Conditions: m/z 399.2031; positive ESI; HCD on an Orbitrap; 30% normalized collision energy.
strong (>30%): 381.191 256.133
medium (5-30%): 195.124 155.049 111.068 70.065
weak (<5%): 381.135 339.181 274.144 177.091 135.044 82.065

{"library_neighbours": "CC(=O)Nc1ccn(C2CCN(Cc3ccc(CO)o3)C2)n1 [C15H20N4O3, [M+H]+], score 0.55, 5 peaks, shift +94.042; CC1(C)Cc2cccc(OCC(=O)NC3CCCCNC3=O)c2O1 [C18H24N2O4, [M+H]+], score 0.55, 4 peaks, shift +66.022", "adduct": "[M+H]+", "neutral_mass": "398.1954", "formula": "C21H26N4O4", "smiles": "CC(=O)Nc1cnn(C2CCN(C(=O)COc3cccc4c3OC(C)(C)C4)C2)c1"}
